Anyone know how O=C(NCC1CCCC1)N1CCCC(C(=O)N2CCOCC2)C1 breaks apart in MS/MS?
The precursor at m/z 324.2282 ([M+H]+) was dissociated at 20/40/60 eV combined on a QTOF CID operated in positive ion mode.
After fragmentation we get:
324.2292:100.0
237.1603:42.6
225.1242:92.1
199.1448:43.1
197.1287:13.1
170.1182:9.1
114.0554:65.9
112.0761:22.0
110.0606:11.9
100.0760:17.8
94.0654:2.4
88.0757:16.7
84.0808:53.6
83.0853:2.5
70.0287:19.7
CCS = 183.0
